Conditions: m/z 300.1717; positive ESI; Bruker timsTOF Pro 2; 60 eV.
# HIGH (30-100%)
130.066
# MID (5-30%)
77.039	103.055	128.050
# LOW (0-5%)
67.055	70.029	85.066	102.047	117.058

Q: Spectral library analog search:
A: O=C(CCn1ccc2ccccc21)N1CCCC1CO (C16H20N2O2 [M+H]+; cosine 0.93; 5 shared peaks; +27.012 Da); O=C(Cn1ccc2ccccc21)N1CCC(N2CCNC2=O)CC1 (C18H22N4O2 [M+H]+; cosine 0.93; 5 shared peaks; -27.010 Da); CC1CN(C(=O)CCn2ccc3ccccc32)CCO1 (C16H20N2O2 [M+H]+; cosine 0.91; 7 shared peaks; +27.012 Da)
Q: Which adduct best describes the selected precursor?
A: [M+H]+
Q: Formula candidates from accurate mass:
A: C17H21N3O2 (+3.5 ppm), C14H25ClF3N (+5.6 ppm), C22H21N (-9.9 ppm); 22 CHNOPSFCl formulas within 10 ppm
Q: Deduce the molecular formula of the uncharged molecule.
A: C17H21N3O2
Q: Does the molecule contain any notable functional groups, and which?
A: urea, benzene ring, indole, morpholine
Q: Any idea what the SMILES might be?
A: O=C(NCc1cc2ccccc2[nH]1)N1CCOC2(CCC2)C1
Q: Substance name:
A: N-[(1H-indol-2-yl)methyl]-5-oxa-8-azaspiro[3.5]nonane-8-carboxamide
